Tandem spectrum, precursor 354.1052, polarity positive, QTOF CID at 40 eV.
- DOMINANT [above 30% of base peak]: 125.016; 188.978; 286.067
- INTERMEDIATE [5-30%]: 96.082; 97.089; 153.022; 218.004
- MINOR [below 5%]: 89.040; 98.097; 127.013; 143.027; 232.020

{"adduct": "[M+H]+", "neutral_mass": "353.0965", "candidate_formulas": "C24H16ClN (+2.3 ppm), C13H23NO6S2 (+3.5 ppm), C16H20ClN3O2S (+4.1 ppm), C22H12FN3O (+4.2 ppm), C9H16F5N5O2S (+9.7 ppm); 97 CHNOPSFCl formulas within 10 ppm", "formula": "C16H20ClN3O2S", "fragments": "286.067 C13H17ClNO2S+; 218.004 C8H9ClNO2S+; 188.978 C7H6ClO2S+; 125.016 C7H6Cl+; 97.089 C6H11N+", "diagnostic_ions": "125.016 = chlorobenzyl", "groups": "sulfonamide, benzene ring, piperidine, pyrazole, aryl chloride", "smiles": "Cc1ccc(S(=O)(=O)N2CCC(Cn3cccn3)CC2)cc1Cl"}
